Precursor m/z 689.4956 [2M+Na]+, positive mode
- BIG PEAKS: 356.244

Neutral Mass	333.2529
Formula	C18H31N5O
Instrument	Bruker timsTOF Pro 2
Collision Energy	20 eV
Ccs	279.2
